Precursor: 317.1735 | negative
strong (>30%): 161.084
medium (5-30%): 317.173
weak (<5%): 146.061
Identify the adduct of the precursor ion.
[M-H]-
Which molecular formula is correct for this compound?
C15H22N6O2
Compound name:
3-{1,3-dimethyl-1H-pyrazolo[3,4-b]pyridin-5-yl}-1-[2-(morpholin-4-yl)ethyl]urea
Translate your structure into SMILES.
Cc1nn(C)c2ncc(NC(=O)NCCN3CCOCC3)cc12
Instrument:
Bruker timsTOF Pro 2
Energy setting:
20 eV
Collision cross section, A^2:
186.8
